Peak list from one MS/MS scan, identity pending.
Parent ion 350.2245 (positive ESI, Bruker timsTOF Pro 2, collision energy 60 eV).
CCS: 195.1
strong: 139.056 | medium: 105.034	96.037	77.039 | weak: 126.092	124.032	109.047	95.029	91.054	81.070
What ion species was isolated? [M+H]+
Elemental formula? C19H28FN3O2
Best-matching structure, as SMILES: C1CC(N)CC(C(=O)N2CCN(Cc3ccc(OC)c(F)c3)CC2)C1
